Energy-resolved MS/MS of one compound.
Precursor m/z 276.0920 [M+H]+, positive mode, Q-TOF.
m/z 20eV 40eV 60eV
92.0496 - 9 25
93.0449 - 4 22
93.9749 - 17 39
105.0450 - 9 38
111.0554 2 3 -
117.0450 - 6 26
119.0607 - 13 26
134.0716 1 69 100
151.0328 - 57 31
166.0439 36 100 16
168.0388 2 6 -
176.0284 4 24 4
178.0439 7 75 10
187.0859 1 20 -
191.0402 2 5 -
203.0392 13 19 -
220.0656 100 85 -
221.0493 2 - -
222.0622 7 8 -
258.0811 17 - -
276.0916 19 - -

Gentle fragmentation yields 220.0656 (C9H10N5S+) as the main ion, while stronger fragmentation makes 134.0716 (C7H8N3+) the main ion.
Fragments	258.0811 C12H12N5S+, 220.0656 C9H10N5S+, 203.0392 C9H7N4S+, 178.0439 C8H8N3S+, 176.0284 C8H6N3S+, 166.0439 C7H8N3S+, 151.0328 C7H7N2S+, 134.0716 C7H8N3+
Formula	C12H13N5OS
Smiles	CCc1nc(CSc2nnc(C)c(C)c2C#N)no1
